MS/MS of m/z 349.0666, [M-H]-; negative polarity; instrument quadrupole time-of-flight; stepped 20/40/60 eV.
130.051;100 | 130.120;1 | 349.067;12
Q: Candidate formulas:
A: C16H15FN2O4S (+0.6 ppm), C15H18Cl2F2N2O (-7.3 ppm), C11H13ClF2N6O3 (+9.4 ppm); 126 CHNOPSFCl formulas within 10 ppm
Q: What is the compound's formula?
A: C16H15FN2O4S
Q: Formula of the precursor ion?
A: C16H14FN2O4S-
Q: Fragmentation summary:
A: 130.051 C5H8NO3-
Q: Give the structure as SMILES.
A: c1(F)cccc(-c2nc(CC(=O)N3CCOC(C(=O)O)C3)cs2)c1
